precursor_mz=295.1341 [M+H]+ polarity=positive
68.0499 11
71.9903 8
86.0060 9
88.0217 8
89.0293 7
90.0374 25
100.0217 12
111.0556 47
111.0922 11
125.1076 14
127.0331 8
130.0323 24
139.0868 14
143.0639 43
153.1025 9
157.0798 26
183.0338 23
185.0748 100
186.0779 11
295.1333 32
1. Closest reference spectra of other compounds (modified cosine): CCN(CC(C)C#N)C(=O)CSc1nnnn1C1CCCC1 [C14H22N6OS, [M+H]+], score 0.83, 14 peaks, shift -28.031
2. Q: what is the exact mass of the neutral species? 294.1263
3. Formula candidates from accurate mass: C16H19FO4 (+0.3 ppm), C12H18N6OS (+1.8 ppm), C13H20F2O5 (-3.6 ppm); 30 CHNOPSFCl formulas within 10 ppm
4. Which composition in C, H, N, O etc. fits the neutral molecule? C12H18N6OS
5. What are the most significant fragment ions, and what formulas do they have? 185.0748 C8H13N2OS+, 157.0798 C7H13N2S+, 143.0639 C6H11N2S+, 111.0556 C5H7N2O+, 90.0374 C3H8NS+
6. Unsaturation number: 7
7. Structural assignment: O=C(CSc1nnnn1C1CC1)N(CC)CC(C)C#N
8. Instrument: Bruker timsTOF Pro 2
9. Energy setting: stepped 20/40/60 eV
10. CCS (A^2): 160.5
